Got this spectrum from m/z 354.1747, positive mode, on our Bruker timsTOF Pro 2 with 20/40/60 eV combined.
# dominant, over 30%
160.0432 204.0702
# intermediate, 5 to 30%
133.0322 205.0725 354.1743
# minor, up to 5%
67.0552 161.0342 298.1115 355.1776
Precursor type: [M+H]+
Formula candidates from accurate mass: C17H25FN3O2P (+1.6 ppm), C8H23ClF3N9O (+2.3 ppm), C18H27NO4S (+3.8 ppm), C13H25ClF5N3 (+4.8 ppm); 41 CHNOPSFCl formulas within 10 ppm
Formula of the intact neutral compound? C18H27NO4S
Interpret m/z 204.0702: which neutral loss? C10H14O
Name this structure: N-[2-(3-tert-butylphenoxy)ethyl]-1,1-dioxo-1lambda6-thiane-4-carboxamide
Molecular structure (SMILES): CC(C)(C)c1cccc(OCCNC(=O)C2CCS(=O)(=O)CC2)c1
